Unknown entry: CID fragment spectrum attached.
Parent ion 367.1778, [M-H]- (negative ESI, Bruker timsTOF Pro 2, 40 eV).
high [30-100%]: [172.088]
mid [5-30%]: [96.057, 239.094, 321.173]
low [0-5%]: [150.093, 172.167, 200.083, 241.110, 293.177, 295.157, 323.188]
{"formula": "C20H24N4O3", "groups": "carboxylic acid, amide, benzene ring, pyrrolidine", "smiles": "Cc1nc(C)n(-c2ccc(C(=O)N3C(C(=O)O)CC4CCCCC43)cc2)n1"}
